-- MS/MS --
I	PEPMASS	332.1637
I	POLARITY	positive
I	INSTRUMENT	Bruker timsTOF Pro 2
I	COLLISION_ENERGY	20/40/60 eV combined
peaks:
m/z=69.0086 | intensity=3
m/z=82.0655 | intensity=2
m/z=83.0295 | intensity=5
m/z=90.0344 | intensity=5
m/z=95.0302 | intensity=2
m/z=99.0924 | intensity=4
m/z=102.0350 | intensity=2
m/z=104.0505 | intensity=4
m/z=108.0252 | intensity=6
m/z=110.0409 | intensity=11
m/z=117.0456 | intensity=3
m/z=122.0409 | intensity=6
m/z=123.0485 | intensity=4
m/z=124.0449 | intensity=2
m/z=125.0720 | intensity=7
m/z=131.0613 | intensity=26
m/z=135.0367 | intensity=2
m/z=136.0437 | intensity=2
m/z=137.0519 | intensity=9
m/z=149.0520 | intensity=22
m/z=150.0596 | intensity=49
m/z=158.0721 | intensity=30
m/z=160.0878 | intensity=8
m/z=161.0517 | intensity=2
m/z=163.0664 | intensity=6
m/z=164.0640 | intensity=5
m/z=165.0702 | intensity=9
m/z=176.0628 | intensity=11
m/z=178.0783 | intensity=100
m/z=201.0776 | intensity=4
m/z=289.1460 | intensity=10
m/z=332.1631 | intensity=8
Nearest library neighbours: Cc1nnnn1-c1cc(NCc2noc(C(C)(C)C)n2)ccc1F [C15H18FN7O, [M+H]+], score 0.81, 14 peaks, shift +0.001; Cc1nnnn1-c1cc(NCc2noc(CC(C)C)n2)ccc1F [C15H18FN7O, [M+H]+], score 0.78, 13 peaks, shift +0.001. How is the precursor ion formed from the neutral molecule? [M+H]+. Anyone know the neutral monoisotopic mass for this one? 331.1557. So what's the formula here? C15H18FN7O. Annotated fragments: 178.0783 C9H9FN3+, 176.0628 C9H7FN3+, 164.0640 C8H7FN3+, 125.0720 C6H9N2O+, 122.0409 C7H5FN+, 110.0409 C6H5FN+, 108.0252 C6H3FN+, 99.0924 C5H11N2+. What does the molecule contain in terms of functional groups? aniline nitrogen; benzene ring; aryl fluoride. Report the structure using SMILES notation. Cc1nnnn1-c1cc(NCc2nc(CC(C)C)no2)ccc1F.
